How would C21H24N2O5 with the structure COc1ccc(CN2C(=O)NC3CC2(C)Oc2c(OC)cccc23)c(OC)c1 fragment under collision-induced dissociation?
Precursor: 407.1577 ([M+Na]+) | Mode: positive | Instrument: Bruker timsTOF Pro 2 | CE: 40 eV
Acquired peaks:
strong (>30%): m/z 151.075 [C9H11O2+]
medium (5-30%): m/z 121.065 [C8H9O+] / 200.031 [C9H7NNaO3+] / 364.150 [C20H23NNaO4+]
weak (<5%): m/z 159.039 / 159.043 [C10H7O2+] / 198.054 [C12H8NO2+] / 200.039 / 212.065 / 212.075
